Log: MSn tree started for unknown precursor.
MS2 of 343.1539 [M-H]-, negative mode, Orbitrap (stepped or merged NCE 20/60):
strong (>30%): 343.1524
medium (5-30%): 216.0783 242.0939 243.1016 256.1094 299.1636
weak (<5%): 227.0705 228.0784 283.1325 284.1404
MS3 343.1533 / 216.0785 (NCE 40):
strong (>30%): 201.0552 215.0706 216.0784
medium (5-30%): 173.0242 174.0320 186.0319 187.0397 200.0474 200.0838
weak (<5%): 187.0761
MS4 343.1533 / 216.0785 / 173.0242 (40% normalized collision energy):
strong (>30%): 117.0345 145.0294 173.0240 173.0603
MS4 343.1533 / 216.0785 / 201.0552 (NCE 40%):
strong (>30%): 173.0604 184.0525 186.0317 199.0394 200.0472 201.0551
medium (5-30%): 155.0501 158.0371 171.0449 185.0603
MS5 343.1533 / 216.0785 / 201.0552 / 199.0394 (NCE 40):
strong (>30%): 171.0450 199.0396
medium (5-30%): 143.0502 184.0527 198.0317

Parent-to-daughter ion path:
C20H23O5-, minus C7H11O2 gives C13H12O3-, minus C3H7 gives C10H5O3-
C20H23O5-, minus C7H11O2 gives C13H12O3-, minus CH3 gives C12H9O3-, minus H2 gives C12H7O3-
- What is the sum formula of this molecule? C20H24O5
- Molecular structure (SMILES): C123CCCC(C)(C)C1C(OC2=O)C(=O)c1cc(C(C)C)c(O)c(O)c13
- Name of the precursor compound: Galdosol
- Family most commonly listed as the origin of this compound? Lamiaceae
